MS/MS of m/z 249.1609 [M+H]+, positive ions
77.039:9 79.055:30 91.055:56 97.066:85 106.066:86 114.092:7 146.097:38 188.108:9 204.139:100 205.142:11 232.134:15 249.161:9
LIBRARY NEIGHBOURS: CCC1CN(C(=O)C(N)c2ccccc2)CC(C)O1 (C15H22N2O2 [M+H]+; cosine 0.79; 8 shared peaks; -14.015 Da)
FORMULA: C14H20N2O2
FRAGMENTS: 204.139 C13H18NO+, 146.097 C10H12N+, 106.066 C7H8N+, 97.066 C6H9O+, 91.055 C7H7+
NEUTRAL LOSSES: CH3NO (formamide (or NH3 + CO)) to 204.139
GROUPS: amide; primary amine; benzene ring
SMILES: CC1CC(NC(=O)C(N)c2ccccc2)CCO1
NAME: 2-amino-N-(2-methyloxan-4-yl)-2-phenylacetamide
INSTRUMENT: Bruker timsTOF Pro 2
COLLISION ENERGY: stepped 20/40/60 eV
